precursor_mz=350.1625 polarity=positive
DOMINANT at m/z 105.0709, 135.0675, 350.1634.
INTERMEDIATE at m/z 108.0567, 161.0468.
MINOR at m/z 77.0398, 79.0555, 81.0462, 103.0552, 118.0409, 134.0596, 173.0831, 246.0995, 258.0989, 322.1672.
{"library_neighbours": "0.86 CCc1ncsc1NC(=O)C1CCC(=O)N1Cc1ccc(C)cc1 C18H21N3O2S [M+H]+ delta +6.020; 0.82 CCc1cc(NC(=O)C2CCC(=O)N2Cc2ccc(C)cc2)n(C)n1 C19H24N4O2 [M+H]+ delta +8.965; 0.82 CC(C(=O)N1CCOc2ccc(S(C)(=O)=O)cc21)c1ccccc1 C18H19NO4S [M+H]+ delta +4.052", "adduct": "[M+H]+", "neutral_mass": "349.1539", "formula": "C19H19N5O2", "precursor_ion": "C19H20N5O2+", "fragments": "246.0995 C11H12N5O2+, 161.0468 C7H5N4O+, 135.0675 C6H7N4+, 105.0709 C8H9+", "diagnostic_ions": "77.0398 = phenyl", "groups": "amide, lactam, benzene ring, pyridine", "smiles": "Cc1ccc(CN2C(=O)CCC2C(=O)Nc2ccc3ncnn3c2)cc1", "instrument": "Bruker timsTOF Pro 2", "collision_energy": "20/40/60 eV combined", "ccs": "183.8"}
